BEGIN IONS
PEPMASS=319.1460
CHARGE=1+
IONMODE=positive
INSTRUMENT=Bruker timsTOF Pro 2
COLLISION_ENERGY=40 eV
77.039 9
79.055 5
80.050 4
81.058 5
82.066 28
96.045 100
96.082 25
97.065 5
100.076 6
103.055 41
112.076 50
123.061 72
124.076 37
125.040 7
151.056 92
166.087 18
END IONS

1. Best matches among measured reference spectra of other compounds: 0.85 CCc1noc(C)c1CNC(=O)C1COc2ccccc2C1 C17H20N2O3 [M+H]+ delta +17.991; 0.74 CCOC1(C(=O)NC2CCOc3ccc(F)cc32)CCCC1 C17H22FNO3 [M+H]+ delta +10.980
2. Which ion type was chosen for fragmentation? [M+H]+
3. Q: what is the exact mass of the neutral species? 318.1380
4. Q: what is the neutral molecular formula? C17H19FN2O3
5. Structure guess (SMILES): CCc1noc(C)c1CNC(=O)C1COc2ccc(F)cc2C1
6. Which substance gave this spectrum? N-[(3-ethyl-5-methyl-1,2-oxazol-4-yl)methyl]-6-fluoro-3,4-dihydro-2H-1-benzopyran-3-carboxamide
